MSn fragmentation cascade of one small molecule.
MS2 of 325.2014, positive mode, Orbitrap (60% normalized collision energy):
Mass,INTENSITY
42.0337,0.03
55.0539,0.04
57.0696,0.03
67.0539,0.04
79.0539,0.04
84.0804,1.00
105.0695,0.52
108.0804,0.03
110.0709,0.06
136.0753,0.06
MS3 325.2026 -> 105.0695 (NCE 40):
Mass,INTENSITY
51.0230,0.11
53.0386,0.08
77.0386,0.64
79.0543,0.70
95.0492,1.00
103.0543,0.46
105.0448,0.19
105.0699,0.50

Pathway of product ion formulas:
C19H25N4O+ -(C11H16N4O)-> C8H9+
Name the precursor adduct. [M+H]+. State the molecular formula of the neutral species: C19H24N4O. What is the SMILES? CC=Cc1cn(C2CN(C(=O)C(C)c3ccccc3)CC2C)nn1.
